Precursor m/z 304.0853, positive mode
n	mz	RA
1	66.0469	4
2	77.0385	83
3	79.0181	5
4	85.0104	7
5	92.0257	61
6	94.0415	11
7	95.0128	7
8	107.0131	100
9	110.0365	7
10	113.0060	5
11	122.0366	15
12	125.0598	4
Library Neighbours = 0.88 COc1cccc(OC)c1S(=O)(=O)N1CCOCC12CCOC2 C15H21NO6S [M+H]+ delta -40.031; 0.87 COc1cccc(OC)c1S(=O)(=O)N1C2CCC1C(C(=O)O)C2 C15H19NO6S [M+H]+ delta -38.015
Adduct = [M+H]+
Neutral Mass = 303.0777
Candidate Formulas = C12H17NO6S (+1.2 ppm), C7H12F3N5O5 (-3.4 ppm), C7H18ClN5O4S (+4.0 ppm), C18H10FN3O (-9.1 ppm); 51 CHNOPSFCl formulas within 10 ppm
Formula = C12H17NO6S
Smiles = COc1cccc(OC)c1S(=O)(=O)N(C)CCC(=O)O
Instrument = Bruker timsTOF Pro 2
Collision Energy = 60 eV
Ccs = 158.2
